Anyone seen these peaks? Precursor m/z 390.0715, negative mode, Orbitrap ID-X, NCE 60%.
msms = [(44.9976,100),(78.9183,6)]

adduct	[M+HCOO]-
formula	C18H20BrNO
fragments	78.9183 Br-
diagnostic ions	78.9183 = bromide
smiles	Cc1ccc(C)c(C(C)NC(=O)Cc2ccc(Br)cc2)c1
name	2-(4-bromophenyl)-N-[1-(2,5-dimethylphenyl)ethyl]acetamide
